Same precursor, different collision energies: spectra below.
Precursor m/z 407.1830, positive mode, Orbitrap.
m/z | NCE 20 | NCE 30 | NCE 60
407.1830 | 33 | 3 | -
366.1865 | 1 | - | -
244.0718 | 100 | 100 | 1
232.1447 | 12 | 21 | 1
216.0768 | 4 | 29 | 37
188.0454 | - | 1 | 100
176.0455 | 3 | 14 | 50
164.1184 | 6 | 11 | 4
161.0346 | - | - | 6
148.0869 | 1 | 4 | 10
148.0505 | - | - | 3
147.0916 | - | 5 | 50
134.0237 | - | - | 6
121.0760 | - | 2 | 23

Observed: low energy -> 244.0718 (C12H10N3O3+) base peak; high energy -> 188.0454 (C9H6N3O2+) base peak.
adduct	[M+H]+
fragments	244.0718 C12H10N3O3+; 232.1447 C13H18N3O+; 216.0768 C11H10N3O2+; 188.0454 C9H6N3O2+; 176.0455 C8H6N3O2+; 164.1184 C9H14N3+; 148.0869 C8H10N3+; 147.0916 C9H11N2+
formula	C21H22N6O3
class	Piperazines
smiles	O=C(CCCn1ncn2c(cc3occc32)c1=O)N1CCN(c2ccccn2)CC1
name	7-{4-OXO-4-[4-(2-PYRIDYL)PIPERAZINO]BUTYL}FURO[2',3':4,5]PYRROLO[1,2-D][1,2,4]TRIAZIN-8(7H)-ONE
